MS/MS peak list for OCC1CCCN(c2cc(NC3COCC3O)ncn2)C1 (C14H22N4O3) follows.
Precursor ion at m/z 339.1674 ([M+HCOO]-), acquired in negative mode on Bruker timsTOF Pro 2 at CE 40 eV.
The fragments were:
233.1407 999 C12H17N4O-
203.1302 368 C11H15N4-
293.1613 218 C14H21N4O3-
135.0673 27 C6H7N4-
147.0680 26 C7H7N4-
CCS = 179.4
